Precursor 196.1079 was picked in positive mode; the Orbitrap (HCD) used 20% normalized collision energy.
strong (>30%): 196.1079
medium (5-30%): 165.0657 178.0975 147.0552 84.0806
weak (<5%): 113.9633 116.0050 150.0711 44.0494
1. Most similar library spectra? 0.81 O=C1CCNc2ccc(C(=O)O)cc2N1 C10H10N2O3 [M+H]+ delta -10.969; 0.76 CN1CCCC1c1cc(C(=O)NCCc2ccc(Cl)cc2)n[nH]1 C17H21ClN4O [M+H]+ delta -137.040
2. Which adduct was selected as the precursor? [M+H]+
3. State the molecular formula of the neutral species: C9H13N3O2
4. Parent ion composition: C9H14N3O2+
5. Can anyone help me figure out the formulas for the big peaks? 178.0975 C9H12N3O+; 165.0657 C8H9N2O2+; 147.0552 C8H7N2O+
6. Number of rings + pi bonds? 5
7. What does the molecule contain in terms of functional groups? carboxylic acid; tertiary amine; pyrrolidine; pyrazole
8. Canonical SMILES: CN1CCCC1c1cc(C(=O)O)n[nH]1
9. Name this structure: 5-(1-methylpyrrolidin-2-yl)-1H-pyrazole-3-carboxylic acid
